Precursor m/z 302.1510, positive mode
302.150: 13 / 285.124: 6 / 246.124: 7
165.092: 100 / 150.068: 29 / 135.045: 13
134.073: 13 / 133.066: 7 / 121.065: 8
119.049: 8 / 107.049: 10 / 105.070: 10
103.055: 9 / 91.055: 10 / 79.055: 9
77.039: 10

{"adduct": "[M+H]+", "candidate_formulas": "C9H25ClN5O2P (+0.9 ppm), C15H24ClNO3 (-2.5 ppm), C16H19N3O3 (+3.6 ppm), C14H16FN7 (-4.6 ppm), C11H19F4N3O2 (+7.9 ppm); 30 CHNOPSFCl formulas within 10 ppm", "formula": "C16H19N3O3", "diagnostic_ions": "121.065 = methoxybenzyl, 107.049 = hydroxybenzyl, 91.055 = benzyl/tropylium, 77.039 = phenyl", "groups": "methoxy; nitrile; benzene ring", "smiles": "CCc1nc(C#N)c(NCCc2ccc(OC)c(OC)c2)o1", "instrument": "Bruker timsTOF Pro 2", "collision_energy": "20/40/60 eV combined", "ccs": "165.1"}
